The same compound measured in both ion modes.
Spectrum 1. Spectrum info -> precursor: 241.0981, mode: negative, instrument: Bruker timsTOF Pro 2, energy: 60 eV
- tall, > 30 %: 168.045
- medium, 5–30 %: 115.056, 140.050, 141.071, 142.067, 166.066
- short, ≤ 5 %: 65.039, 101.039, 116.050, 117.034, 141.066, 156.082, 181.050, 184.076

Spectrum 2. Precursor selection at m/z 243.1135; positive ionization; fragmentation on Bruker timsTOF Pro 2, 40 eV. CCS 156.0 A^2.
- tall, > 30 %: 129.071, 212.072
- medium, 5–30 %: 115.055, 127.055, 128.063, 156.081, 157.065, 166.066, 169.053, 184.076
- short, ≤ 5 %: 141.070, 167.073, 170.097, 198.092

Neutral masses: 242.1054 from 241.0981 as [M-H]-, 242.1062 from 243.1135 as [M+H]+.
{"formula": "C14H14N2O2", "fragments": "from the [M-H]- precursor, 184.076 C12H10NO-, 168.045 C11H6NO-, 166.066 C12H8N-, 142.067 C10H8N-, 140.050 C10H6N-", "smiles": "CNC(=O)c1cc(-c2ccccc2)c(C)[nH]c1=O", "name": "N,6-dimethyl-2-oxo-5-phenyl-1,2-dihydropyridine-3-carboxamide"}
